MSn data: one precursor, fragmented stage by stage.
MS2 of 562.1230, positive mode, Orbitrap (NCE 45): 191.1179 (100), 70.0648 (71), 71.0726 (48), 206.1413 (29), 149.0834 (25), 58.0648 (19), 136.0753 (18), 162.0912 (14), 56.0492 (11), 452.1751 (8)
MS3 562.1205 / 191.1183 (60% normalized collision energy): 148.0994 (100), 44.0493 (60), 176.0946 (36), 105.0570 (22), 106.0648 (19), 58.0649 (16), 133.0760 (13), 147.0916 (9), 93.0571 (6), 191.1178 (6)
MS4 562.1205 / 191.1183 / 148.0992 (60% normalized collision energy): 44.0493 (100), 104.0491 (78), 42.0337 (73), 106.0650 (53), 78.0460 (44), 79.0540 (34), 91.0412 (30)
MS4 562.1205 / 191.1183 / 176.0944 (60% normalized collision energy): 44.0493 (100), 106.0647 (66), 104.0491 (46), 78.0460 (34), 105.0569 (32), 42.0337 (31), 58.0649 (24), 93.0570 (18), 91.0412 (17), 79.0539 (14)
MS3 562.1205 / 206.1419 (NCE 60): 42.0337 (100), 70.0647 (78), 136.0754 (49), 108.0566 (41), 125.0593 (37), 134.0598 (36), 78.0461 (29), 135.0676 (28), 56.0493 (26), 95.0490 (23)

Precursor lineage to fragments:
C23H29BrN7O3S+, minus C12H14BrN5O2S gives C11H15N2O+, minus C2H3O gives C9H12N2+
C23H29BrN7O3S+, minus C12H14BrN5O2S gives C11H15N2O+, minus CH3 gives C10H12N2O+
Which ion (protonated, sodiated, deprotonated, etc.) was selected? [M+H]+. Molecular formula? C23H28BrN7O3S. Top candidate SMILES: Brc1cnc(Nc2ccc(N3CCN(C)CC3)cc2OC)nc1Nc1ccccc1S(=O)(=O)NC. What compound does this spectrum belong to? ALK inhibitor 1.
